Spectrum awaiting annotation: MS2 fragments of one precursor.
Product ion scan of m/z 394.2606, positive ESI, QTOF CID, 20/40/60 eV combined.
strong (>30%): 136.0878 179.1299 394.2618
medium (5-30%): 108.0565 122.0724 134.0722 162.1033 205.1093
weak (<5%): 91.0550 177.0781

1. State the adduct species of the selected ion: [M+H]+
2. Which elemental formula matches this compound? C23H31N5O
3. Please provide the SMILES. O=C(NCC1(Cc2ccccc2)CCCC1)N1CCCN(c2cccnn2)CC1
